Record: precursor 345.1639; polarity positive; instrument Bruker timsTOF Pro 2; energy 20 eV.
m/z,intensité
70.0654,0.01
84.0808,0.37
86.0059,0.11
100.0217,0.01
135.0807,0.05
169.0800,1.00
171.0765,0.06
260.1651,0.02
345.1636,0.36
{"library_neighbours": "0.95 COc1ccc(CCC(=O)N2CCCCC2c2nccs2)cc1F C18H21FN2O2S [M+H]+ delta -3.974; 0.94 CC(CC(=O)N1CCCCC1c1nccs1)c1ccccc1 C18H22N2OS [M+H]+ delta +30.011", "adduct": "[M+H]+", "formula": "C19H24N2O2S", "fragments": "169.0800 C8H13N2S+; 135.0807 C9H11O+; 86.0059 C3H4NS+; 84.0808 C5H10N+", "diagnostic_ions": "84.0808 = tetrahydropyridinium (piperidine type)", "smiles": "CCOc1ccc(CCC(=O)N2CCCCC2c2nccs2)cc1", "name": "3-(4-ethoxyphenyl)-1-[2-(1,3-thiazol-2-yl)piperidin-1-yl]propan-1-one"}
